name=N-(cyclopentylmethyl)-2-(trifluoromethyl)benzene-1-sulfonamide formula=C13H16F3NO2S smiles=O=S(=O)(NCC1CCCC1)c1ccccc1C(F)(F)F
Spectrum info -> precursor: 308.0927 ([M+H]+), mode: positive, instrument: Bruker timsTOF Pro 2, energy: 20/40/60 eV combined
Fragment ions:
+++ (30-100%): 83.086 102.034 186.002 206.009
++ (5-30%): 75.023 130.040 145.026 165.996 226.016
+ (0-5%): 187.999 208.005 208.984 208.990
